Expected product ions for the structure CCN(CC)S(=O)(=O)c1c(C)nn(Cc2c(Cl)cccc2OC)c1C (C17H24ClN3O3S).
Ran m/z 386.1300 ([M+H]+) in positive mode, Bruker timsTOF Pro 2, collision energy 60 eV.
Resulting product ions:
```text
89.039 (19%) (C7H5+)
91.055 (9%) (C7H7+)
99.000 (8%) (C5H4Cl+)
125.016 (100%) (C7H6Cl+)
155.026 (6%) (C8H8ClO+)
```
CCS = 184.7
